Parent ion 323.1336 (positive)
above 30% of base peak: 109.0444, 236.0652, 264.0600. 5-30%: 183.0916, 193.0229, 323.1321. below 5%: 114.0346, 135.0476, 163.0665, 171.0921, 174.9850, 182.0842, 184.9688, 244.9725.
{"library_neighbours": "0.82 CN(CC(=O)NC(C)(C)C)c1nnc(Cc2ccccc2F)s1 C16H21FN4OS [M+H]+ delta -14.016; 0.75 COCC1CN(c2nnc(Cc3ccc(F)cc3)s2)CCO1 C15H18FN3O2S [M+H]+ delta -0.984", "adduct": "[M+H]+", "formula": "C15H19FN4OS", "rdbe": "8", "smiles": "CC(C)NC(=O)CN(C)c1nnc(Cc2ccc(F)cc2)s1", "instrument": "Orbitrap ID-X", "collision_energy": "merged NCE 20/30/60"}
